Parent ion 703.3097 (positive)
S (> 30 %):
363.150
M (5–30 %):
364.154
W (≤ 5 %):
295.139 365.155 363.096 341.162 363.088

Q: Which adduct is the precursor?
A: [2M+Na]+
Q: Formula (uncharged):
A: C17H22F2N2O3
Q: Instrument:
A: Bruker timsTOF Pro 2
Q: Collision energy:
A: 20/40/60 eV combined
Q: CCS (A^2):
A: 274.2
